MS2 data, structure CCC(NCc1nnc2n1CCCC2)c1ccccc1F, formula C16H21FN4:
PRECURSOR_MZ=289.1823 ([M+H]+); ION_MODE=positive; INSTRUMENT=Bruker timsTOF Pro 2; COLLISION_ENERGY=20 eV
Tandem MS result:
[109.046,72]
[124.088,1000]
[136.088,227]
[137.077,108]
[153.114,967]
[166.103,46]
[289.183,824]
Collision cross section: 163.8
